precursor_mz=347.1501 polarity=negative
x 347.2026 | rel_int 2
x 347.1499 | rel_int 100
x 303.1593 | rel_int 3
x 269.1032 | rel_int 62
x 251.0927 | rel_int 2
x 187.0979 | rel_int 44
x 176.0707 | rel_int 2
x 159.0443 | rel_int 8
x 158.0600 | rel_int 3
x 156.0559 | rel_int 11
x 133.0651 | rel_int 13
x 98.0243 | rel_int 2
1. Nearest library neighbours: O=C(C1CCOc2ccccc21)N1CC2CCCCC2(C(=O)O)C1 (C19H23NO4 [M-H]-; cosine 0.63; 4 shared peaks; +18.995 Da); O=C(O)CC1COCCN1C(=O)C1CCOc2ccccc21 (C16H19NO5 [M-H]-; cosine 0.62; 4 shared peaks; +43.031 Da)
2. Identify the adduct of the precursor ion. [M-H]-
3. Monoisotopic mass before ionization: 348.1586
4. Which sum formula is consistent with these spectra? C20H20N4O2
5. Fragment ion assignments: 269.1032 C14H13N4O2-, 187.0979 C10H11N4-, 159.0443 C10H7O2-, 156.0559 C9H6N3-, 133.0651 C9H9O-
6. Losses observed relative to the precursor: C6H6 (benzene) to 269.1032
7. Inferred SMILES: Cn1cc(-c2ncccc2CNC(=O)CCC(=O)c2ccccc2)cn1
8. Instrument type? Orbitrap ID-X
9. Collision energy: NCE 20%
